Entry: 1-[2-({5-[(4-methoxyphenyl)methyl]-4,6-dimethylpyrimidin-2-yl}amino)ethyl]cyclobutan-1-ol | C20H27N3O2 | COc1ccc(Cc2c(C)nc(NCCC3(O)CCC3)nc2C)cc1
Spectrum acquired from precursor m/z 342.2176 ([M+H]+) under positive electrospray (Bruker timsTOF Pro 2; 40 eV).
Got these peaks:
strong (>30%): 256.1454 [C15H18N3O+]
medium (5-30%): 148.0880 [C8H10N3+] 244.1455 [C14H18N3O+]
weak (<5%): 121.0676 241.1218
CCS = 188.9
